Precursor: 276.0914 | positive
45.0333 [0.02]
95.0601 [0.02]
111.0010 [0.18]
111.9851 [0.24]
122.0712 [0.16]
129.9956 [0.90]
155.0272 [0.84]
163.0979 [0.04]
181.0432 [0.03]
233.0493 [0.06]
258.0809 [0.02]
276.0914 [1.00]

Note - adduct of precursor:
[M+H]+
Neutral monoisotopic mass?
275.0841
Candidate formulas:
C12H13N5OS (+0.2 ppm), C8H16ClF2N3O3 (-2.6 ppm), C7H13F4N5S (+4.9 ppm); 15 CHNOPSFCl formulas within 5 ppm
Give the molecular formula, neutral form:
C12H13N5OS
Elemental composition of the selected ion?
C12H14N5OS+
Molecular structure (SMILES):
O=C(c1cscn1)N1CCN(c2ncccn2)CC1
MS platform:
Orbitrap ID-X
Which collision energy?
stepped or merged NCE 20/30/60
